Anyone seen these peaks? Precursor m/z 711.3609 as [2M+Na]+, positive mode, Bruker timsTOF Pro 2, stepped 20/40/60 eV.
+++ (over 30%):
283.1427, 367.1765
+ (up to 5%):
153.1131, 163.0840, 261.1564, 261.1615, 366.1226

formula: C18H24N4O3
smiles: Cc1ccc(C)c(OCC(=O)N2CCN(C)C(c3nc(C)no3)C2)c1
